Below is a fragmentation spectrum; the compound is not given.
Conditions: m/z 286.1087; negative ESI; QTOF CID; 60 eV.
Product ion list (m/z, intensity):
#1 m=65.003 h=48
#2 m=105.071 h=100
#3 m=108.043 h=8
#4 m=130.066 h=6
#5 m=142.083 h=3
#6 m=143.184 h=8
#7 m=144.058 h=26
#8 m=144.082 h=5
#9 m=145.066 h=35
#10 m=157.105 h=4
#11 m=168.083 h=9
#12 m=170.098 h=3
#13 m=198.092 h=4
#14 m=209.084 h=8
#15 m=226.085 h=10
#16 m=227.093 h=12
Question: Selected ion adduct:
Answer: [M-H]-
Question: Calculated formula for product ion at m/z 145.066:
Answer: C10H9O-
Question: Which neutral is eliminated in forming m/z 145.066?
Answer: C6H7NO3
Question: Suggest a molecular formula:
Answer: C16H17NO4
Question: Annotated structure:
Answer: Cc1ccc(C)c(CN(C)C(=O)c2cc(C(=O)O)co2)c1
